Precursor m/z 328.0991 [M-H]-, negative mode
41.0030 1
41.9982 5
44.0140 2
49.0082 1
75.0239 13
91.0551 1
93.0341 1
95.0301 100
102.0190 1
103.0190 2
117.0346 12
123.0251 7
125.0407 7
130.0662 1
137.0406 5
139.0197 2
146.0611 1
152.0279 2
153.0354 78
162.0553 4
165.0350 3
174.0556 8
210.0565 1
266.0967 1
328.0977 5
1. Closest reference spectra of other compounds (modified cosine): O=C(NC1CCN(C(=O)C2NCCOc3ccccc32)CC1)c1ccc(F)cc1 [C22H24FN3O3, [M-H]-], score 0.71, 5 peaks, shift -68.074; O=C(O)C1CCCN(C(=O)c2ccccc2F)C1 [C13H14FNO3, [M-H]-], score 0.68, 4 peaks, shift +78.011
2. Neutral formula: C18H16FNO4
3. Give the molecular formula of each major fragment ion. 174.0556 C10H8NO2-, 153.0354 C8H6FO2-, 117.0346 C8H5O-, 95.0301 C6H4F-, 75.0239 C6H3-
4. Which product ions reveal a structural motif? 41.9982 = cyanate
5. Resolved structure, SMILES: O=C(Cc1ccccc1)NCC(=O)OCC(=O)c1ccc(F)cc1
6. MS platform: Orbitrap ID-X, MSn scans merged into one pseudo-MS2
7. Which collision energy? stepped or merged NCE 15/20/40/60
